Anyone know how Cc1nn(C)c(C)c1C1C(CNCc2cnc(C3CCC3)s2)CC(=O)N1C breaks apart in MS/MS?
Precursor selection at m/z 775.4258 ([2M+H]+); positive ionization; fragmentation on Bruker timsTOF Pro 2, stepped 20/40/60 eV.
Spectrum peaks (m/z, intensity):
111.0916:26[C6H11N2+] 119.0734:24[C8H9N+] 135.0265:25[C8H7S+] 152.0531:320[C8H10NS+] 181.0797:372[C9H13N2S+] 208.1449:413[C11H18N3O+] 237.1713:22[C12H21N4O+] 278.1329:72[C14H20N3OS+] 388.2170:999[C20H30N5OS+]
Ion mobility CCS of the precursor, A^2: 282.0
